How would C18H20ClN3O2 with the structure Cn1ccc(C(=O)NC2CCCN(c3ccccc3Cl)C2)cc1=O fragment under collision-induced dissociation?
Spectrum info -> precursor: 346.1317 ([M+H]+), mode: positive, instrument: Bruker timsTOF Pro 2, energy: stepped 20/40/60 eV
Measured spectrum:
80.0498;0.13 = C5H6N+|108.0446;0.14 = C6H6NO+|110.9999;0.11 = C6H4Cl+|117.0575;0.04 = C8H7N+|118.0652;0.05 = C8H8N+|130.0658;0.10 = C9H8N+|136.0395;0.24 = C7H6NO2+|138.0107;0.28 = C7H5ClN+|140.0264;0.13 = C7H7ClN+|144.0813;0.05 = C10H10N+|152.0264;0.10 = C8H7ClN+|158.0970;0.07 = C11H12N+|159.1039;0.05 = C11H13N+|166.0422;0.17 = C9H9ClN+|194.0735;1.00 = C11H13ClN+|219.1132;0.62 = C12H15N2O2+|346.1323;0.86 = C18H21ClN3O2+
CCS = 182.9
